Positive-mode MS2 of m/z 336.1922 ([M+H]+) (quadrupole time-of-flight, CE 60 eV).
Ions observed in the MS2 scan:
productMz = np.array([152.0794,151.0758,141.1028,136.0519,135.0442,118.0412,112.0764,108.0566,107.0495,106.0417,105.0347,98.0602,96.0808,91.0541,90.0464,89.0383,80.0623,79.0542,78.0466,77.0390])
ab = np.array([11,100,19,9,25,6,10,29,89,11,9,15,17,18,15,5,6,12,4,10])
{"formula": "C17H25N3O4", "smiles": "COc1ccc(CNC(=O)CN2CCC(C(N)=O)CC2)cc1OC"}
